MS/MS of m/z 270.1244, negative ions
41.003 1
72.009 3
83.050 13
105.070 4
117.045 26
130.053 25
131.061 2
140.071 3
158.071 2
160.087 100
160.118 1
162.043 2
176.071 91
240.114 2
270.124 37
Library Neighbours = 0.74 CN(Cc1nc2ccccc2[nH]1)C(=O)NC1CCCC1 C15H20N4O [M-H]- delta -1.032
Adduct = [M-H]-
Neutral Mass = 271.1321
Candidate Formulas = C12H21ClF3N (+0.8 ppm), C15H17N3O2 (-1.5 ppm), C10H18ClN7 (+1.7 ppm), C8H17N9S (-4.0 ppm); 9 CHNOPSFCl formulas within 5 ppm
Formula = C15H17N3O2
Groups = amide; benzene ring; imidazole
Smiles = CC1=C(C(=O)N(C)Cc2nc3ccccc3[nH]2)CCO1
Instrument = Orbitrap ID-X
Collision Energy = NCE 20/30/60 merged
